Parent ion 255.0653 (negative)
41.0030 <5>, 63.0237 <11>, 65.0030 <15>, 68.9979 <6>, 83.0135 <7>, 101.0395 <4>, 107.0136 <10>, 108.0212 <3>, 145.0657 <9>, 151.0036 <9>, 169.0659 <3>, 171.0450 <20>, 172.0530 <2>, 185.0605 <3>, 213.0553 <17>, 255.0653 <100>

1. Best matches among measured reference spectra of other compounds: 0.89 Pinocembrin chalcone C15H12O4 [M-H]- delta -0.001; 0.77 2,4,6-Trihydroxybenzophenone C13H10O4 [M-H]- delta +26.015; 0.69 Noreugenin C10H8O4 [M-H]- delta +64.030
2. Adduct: [M-H]-
3. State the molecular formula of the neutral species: C15H12O4
4. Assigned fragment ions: 213.0553 C13H9O3-; 151.0036 C7H3O4-; 107.0136 C6H3O2-; 101.0395 C8H5-; 68.9979 C3HO2-; 63.0237 C5H3-; 41.0030 C2HO-
5. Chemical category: Phenylpropanoids and polyketides > Flavonoids > Flavans
6. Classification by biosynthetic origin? Shikimates and Phenylpropanoids / Flavonoids
7. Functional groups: ketone, phenol, benzene ring
8. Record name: Pinocembrin
9. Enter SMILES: c1(O)cc(O)cc2c1C(=O)CC(c1ccccc1)O2
10. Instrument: Orbitrap ID-X, MSn scans merged into one pseudo-MS2
11. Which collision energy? merged NCE 20/40/45/60
